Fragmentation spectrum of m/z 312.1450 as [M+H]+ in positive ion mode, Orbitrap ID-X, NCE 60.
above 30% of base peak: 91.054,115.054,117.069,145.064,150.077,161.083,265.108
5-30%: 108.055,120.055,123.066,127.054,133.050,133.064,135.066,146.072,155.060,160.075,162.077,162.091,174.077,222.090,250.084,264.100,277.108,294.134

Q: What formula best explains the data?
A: C16H17N5O2
